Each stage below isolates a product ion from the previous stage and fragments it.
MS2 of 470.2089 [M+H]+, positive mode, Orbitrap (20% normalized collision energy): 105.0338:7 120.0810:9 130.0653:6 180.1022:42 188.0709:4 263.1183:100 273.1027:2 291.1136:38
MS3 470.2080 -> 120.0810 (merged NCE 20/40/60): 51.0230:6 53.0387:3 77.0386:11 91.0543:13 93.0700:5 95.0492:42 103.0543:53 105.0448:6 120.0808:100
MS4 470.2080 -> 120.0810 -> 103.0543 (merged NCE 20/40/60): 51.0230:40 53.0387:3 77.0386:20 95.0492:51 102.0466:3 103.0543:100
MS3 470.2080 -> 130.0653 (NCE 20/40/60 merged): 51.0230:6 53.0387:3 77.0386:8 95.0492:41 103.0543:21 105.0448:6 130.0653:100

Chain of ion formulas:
C28H28N3O4+ -(C20H18N2O4)-> C8H10N+ -(H3N)-> C8H7+
C28H28N3O4+ -(C19H20N2O4)-> C9H8N+
Question: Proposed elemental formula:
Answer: C28H27N3O4
Question: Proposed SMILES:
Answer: COC(=O)C(Cc1ccccc1)NC(=O)C(Cc1c[nH]c2ccccc12)NC(=O)c1ccccc1
